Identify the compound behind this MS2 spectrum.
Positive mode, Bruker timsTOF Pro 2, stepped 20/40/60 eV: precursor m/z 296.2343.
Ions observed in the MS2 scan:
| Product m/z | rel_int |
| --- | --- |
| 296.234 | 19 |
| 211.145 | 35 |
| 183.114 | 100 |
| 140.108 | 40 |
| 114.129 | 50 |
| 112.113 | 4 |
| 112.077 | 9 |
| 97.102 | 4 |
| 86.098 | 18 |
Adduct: [M+H]+
Formula: C16H29N3O2
Smiles: CC1CC(C)CN(C(=O)NCCC(=O)N2CCCCC2)C1
